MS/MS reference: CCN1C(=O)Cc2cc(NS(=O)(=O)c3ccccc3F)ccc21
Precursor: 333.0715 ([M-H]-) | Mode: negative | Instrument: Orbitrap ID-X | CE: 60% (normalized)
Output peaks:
158.991[100]
95.030[64] C6H4F-
220.063[33]
240.069[14]
304.031[10] C14H9FN2O3S-
284.025[8] C14H8N2O3S-
146.048[7] C8H6N2O-
221.071[7]
